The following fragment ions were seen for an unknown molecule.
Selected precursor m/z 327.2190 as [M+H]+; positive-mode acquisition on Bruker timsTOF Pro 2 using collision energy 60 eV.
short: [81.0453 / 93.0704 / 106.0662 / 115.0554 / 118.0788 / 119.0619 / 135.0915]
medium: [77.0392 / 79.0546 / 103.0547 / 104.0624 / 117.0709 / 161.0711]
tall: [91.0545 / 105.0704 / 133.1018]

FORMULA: C19H26N4O
SMILES: CCCc1cccc(CNCC2CCn3ncc(C(N)=O)c3C2)c1
